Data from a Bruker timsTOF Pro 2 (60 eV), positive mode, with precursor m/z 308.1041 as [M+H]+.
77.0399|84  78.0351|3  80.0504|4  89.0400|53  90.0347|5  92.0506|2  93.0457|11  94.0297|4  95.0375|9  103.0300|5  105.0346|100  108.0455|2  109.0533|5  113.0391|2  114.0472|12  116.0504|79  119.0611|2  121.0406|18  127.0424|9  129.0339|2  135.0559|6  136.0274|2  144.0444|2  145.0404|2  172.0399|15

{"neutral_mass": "307.0957", "formula": "C17H13N3O3", "fragments": "116.0504 C8H6N+, 105.0346 C7H5O+, 77.0399 C6H5+", "smiles": "c1c(C(=O)N2CCOc3ncccc32)noc1-c1ccccc1", "name": "5-phenyl-3-{1H,2H,3H-pyrido[2,3-b][1,4]oxazine-1-carbonyl}-1,2-oxazole"}
